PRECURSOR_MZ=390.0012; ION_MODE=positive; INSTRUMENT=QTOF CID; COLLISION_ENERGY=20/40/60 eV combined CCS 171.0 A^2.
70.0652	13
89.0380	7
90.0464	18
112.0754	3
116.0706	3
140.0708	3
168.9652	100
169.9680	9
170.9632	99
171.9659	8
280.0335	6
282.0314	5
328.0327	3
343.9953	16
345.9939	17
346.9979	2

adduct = [M+H]+
neutral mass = 388.9933
formula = C14H16BrNO5S
fragments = 343.9953 C13H15BrNO3S+; 168.9652 C7H6Br+; 90.0464 C7H6+; 89.0380 C7H5+; 70.0652 C4H8N+
rdbe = 7
groups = carboxylic acid; amide; sulfone; benzene ring; pyrrolidine; aryl bromide
smiles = C1CC(C(=O)O)N(C(=O)CS(=O)(=O)Cc2ccc(Br)cc2)C1
